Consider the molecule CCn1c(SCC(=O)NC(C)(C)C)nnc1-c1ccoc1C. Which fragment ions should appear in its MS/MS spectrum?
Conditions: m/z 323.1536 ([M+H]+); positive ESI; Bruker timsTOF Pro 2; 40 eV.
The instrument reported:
{"peaks": [[107.0502, 43], [108.0467, 13], [109.0288, 100], [135.0563, 25], [163.0508, 99], [194.0393, 50, "C8H8N3OS+"], [208.0546, 30, "C9H10N3OS+"], [209.0615, 16], [210.0701, 14, "C9H12N3OS+"], [250.0657, 81, "C11H12N3O2S+"], [267.0926, 16, "C11H15N4O2S+"]]}
